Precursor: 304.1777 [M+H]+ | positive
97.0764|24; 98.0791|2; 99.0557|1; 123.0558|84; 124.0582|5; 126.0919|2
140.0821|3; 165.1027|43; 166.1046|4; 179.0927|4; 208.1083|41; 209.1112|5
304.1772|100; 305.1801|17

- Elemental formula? C15H21N5O2
- Tentative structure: Cc1nnc(CC2CCC(NC(=O)c3c(C)cnn3C)C2)o1
- Compound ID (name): 1,4-dimethyl-N-[(1S,3R)-3-[(5-methyl-1,3,4-oxadiazol-2-yl)methyl]cyclopentyl]-1H-pyrazole-5-carboxamide
- MS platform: Bruker timsTOF Pro 2
- Which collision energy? 20 eV
- CCS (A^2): 171.8
